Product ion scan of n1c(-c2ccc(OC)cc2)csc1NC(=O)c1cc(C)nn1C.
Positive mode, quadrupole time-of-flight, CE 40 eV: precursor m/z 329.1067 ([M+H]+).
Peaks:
strong [>30%]	123.0563, 233.0387
medium [5-30%]	97.0769, 150.0143, 218.0155
weak [<5%]	165.0376, 175.0092, 235.0366
CCS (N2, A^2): 182.7
